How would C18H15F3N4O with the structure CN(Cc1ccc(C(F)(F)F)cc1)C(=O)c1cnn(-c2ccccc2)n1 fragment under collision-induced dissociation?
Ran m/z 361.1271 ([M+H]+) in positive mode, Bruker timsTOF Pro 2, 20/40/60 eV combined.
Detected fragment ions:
s 30-100% at m/z 159.042 [C8H6F3+].
m 5-30% at m/z 109.045 [C7H6F+] / 172.051 [C9H6N3O+] / 304.107 / 361.128 [C18H16F3N4O+].
w 0-5% at m/z 117.046 / 119.030 [C8H4F+] / 139.036.
